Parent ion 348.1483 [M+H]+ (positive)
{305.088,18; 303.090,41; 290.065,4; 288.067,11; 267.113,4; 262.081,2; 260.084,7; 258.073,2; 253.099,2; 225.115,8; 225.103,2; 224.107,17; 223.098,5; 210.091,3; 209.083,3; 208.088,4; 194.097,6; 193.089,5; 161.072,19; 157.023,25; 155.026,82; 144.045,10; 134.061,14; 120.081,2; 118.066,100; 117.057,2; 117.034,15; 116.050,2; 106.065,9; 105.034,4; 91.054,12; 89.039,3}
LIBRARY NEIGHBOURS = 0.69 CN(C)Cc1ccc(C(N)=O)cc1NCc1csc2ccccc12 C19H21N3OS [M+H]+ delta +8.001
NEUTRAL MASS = 347.1401
FORMULA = C18H22ClN3O2
DIAGNOSTIC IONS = 91.054 = benzyl/tropylium
SMILES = COc1ccc(CNc2cc(C(N)=O)ccc2CN(C)C)cc1Cl
INSTRUMENT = Bruker timsTOF Pro 2
COLLISION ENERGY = 40 eV
CCS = 182.3
